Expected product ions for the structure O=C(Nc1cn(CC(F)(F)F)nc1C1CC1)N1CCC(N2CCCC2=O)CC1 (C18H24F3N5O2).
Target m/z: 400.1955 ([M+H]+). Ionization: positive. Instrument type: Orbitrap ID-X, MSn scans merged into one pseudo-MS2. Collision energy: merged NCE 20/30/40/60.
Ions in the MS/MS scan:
41.0386 | 3 "C3H5+"; 67.0542 | 5 "C5H7+"; 69.0334 | 13 "C4H5O+"; 79.0542 | 2 "C6H7+"; 84.0808 | 4 "C5H10N+"
86.0600 | 18 "C4H8NO+"; 96.0807 | 11 "C6H10N+"; 124.0757 | 47 "C7H10NO+"; 152.1070 | 5 "C9H14NO+"; 167.0816 | 6 "C8H11N2O2+"
195.1128 | 100 "C10H15N2O2+"
